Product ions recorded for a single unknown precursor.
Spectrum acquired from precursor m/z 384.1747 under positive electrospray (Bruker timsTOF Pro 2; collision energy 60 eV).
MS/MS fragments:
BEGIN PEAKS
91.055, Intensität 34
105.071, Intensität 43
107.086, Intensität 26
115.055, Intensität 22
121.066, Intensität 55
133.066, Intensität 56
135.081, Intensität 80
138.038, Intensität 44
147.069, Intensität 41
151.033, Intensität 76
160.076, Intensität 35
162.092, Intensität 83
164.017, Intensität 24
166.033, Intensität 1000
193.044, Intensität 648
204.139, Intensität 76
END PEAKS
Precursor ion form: [M+H]+. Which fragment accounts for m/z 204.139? C13H18NO+. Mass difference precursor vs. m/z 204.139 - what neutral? C8H8N2OS. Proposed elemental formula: C21H25N3O2S. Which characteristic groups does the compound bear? tertiary amine, benzene ring, thiophene, pyrimidine. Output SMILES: CCCOc1ccc2c(c1)CCN(Cc1nc3sc(C)c(C)c3c(=O)[nH]1)C2.
